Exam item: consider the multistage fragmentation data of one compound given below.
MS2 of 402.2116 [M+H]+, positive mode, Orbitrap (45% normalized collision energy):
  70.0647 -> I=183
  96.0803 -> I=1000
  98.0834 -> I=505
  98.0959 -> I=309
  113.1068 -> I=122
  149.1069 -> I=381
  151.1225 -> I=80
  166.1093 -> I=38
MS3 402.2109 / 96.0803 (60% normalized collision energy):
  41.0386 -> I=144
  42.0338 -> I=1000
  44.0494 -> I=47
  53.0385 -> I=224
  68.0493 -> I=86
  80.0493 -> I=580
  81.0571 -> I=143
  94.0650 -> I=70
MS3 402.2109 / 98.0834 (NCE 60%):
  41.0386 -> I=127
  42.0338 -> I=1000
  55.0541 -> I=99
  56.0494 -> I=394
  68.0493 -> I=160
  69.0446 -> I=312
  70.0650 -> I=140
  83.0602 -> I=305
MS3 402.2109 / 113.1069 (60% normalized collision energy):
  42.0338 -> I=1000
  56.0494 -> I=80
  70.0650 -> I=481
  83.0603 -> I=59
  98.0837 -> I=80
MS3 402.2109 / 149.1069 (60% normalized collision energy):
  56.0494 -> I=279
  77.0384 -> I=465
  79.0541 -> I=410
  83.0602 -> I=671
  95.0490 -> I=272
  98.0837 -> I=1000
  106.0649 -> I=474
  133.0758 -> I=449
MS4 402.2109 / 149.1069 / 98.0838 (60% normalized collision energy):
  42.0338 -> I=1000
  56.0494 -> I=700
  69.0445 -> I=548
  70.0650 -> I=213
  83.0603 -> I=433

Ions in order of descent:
C18H27F3N5O2+, minus C12H17F3N4O2 gives C6H10N+
C18H27F3N5O2+, minus C13H17F3N3O2 gives C5H10N2+
C18H27F3N5O2+, minus C12H14F3N3O2 gives C6H13N2+
C18H27F3N5O2+, minus C9H14F3N3O2 gives C9H13N2+, minus C4H3 gives C5H10N2+
Q: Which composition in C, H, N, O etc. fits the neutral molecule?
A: C18H26F3N5O2
Q: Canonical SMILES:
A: CN1CCN(CC#CCOC2CCN(Cc3nnc(C(F)(F)F)o3)CC2)CC1
